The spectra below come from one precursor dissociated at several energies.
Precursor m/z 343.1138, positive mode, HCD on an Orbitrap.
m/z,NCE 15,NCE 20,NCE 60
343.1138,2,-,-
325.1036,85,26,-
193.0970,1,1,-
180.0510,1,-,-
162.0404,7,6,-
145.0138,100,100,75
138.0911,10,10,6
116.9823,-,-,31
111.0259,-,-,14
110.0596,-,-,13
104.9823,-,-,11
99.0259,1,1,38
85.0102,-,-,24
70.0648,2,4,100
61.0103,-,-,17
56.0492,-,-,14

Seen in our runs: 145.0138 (C6H9S2+) tops the low-energy scan, 70.0648 (C4H8N+) tops the high-energy scan.
{"adduct": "[M+H]+", "fragments": "325.1036 C15H21N2O2S2+; 145.0138 C6H9S2+; 138.0911 C8H12NO+; 116.9823 C4H5S2+; 111.0259 C6H7S+; 110.0596 C6H8NO+; 104.9823 C3H5S2+; 99.0259 C5H7S+", "formula": "C15H22N2O3S2", "smiles": "CCOc1ccccc1NC(=O)NCC1(O)CSCCSC1"}
